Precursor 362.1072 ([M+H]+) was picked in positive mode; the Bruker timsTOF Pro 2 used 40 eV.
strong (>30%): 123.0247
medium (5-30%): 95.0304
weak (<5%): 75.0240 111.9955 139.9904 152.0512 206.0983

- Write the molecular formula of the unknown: C18H17ClFN3O2
- Precursor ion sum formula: C18H18ClFN3O2+
- Major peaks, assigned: 206.0983 C12H13FNO+, 123.0247 C7H4FO+, 95.0304 C6H4F+
- What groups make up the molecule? amide; benzene ring; pyridine; piperidine; aryl fluoride; aryl chloride
- Proposed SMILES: Fc1ccccc1C(=O)N1CCC(NC(=O)c2cc(Cl)ccn2)CC1
- Name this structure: 4-chloro-N-[1-(2-fluorobenzoyl)piperidin-4-yl]pyridine-2-carboxamide
